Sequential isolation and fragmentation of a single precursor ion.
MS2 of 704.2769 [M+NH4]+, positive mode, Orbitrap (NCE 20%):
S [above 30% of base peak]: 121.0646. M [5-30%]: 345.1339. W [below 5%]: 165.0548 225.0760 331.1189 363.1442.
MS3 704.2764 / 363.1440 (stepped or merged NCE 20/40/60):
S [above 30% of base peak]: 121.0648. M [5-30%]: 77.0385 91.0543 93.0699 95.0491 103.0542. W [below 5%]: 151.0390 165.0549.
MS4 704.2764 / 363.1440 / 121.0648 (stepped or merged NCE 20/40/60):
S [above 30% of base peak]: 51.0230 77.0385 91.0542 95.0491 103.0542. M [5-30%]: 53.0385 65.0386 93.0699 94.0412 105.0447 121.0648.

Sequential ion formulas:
C31H46NO17+, minus C12H23NO10 gives C19H23O7+, minus C11H14O6 gives C8H9O+
1. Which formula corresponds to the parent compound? C31H42O17
2. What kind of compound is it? Terpene glycosides
3. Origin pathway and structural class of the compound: Terpenoids; Monoterpenoids
4. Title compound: Excelside b
5. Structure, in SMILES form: C(Cc1ccc(O)cc1)OC(=O)CC1C(C(=O)OC)=COC(OC2OC(COC3OC(CO)C(O)C(O)C3O)C(O)C(O)C2O)C1=CC
